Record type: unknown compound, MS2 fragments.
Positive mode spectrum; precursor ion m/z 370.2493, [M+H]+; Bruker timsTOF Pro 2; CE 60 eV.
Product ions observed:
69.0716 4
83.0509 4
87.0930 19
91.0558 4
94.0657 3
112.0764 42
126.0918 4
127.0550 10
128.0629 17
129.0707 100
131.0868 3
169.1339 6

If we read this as [M+H]+, the neutral should be 370.2493 - 1.0073 = 369.2420 Da.
formula_candidates=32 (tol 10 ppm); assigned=C22H31N3O2; error=+1.1 ppm; rdbe=9
Observed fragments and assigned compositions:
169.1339 C9H17N2O+, loss of C13H15NO
129.0707 C10H9+, loss of C12H23N3O2
128.0629 C10H8+, loss of C12H24N3O2
127.0550 C10H7+, loss of C12H25N3O2
112.0764 C6H10NO+, loss of C16H22N2O
91.0558 C7H7+, loss of C15H25N3O2; benzyl/tropylium
87.0930 C4H11N2+, loss of C18H21NO2
Possible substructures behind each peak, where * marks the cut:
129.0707 *C1CCc2ccccc2C1
112.0764 *C1CCNC(=O)CC1
87.0930 *N1CCN(*)CC1
These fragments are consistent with 5-{4-[2-(1,2,3,4-tetrahydronaphthalen-2-yl)acetyl]piperazin-1-yl}azepan-2-one, C22H31N3O2 (O=C1CCC(N2CCN(C(=O)CC3CCc4ccccc4C3)CC2)CCN1).
